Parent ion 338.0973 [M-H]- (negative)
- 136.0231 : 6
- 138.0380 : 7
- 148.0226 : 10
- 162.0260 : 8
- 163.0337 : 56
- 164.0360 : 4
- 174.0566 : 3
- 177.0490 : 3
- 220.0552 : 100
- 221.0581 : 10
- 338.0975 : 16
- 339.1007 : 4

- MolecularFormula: C18H17N3O2S
- Which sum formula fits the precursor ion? C18H16N3O2S-
- Functional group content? amide; benzene ring; thiazole
- Write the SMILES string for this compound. Cc1ccc2nc(NC(=O)CNC(=O)Cc3ccccc3)sc2c1
- Instrument: Bruker timsTOF Pro 2
- Energy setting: 20/40/60 eV combined
- Collision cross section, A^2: 187.7
